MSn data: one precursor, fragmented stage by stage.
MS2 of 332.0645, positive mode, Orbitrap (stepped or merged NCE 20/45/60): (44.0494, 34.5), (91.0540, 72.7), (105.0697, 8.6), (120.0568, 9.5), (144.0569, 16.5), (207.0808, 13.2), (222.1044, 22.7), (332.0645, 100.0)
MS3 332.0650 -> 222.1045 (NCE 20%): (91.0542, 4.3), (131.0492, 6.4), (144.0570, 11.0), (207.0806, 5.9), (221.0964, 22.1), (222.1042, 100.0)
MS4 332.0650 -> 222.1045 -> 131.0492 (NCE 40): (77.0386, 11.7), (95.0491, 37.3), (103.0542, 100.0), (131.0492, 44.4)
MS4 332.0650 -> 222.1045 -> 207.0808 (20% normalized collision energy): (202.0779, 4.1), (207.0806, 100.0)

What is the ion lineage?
C17H19BrNO+ -(CH5BrN)-> C16H14O+ -(C7H7)-> C9H7O+
C17H19BrNO+ -(CH5BrN)-> C16H14O+ -(CH3)-> C15H11O+
Question: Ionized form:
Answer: [M+H]+
Question: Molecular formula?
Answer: C17H18BrNO
Question: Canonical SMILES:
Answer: CN1CCc2cc(Br)c(O)cc2C(c2ccccc2)C1
